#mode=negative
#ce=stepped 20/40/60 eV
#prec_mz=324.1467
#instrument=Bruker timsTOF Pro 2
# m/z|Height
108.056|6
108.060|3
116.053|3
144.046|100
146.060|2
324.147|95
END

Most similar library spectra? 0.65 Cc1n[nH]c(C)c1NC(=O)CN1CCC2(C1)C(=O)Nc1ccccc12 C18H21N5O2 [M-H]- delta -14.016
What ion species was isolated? [M-H]-
Formula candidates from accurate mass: C17H19N5O2 (+0.3 ppm), C9H21ClFN9O (-0.6 ppm), C11H24ClN5O4 (+7.1 ppm), C9H20FN7O5 (+9.2 ppm); 28 CHNOPSFCl formulas within 10 ppm
Suggest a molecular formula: C17H19N5O2
Precursor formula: C17H18N5O2-
Interpreted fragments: 144.046 C9H6NO-, 116.053 C8H6N-
Which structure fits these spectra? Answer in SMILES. C(c1nnc2n1CCC2)N(C)C(=O)C1CC(=O)Nc2ccccc21
